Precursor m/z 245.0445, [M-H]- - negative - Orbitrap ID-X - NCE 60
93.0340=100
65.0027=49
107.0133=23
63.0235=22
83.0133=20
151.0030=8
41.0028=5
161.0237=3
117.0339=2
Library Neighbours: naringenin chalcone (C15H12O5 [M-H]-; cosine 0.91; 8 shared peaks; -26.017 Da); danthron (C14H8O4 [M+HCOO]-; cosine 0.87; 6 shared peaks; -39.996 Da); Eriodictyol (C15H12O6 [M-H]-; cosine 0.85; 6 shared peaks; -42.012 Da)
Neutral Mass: 246.0528
Formula: C13H10O5
Fragments: 107.0133 C6H3O2-, 93.0340 C6H5O-, 63.0235 C5H3-
Class: Benzenoids > Benzene and substituted derivatives
Groups: ketone, phenol, benzene ring
Smiles: O=C(c1ccc(O)cc1)c1c(O)cc(O)cc1O
Name: iriflophenone
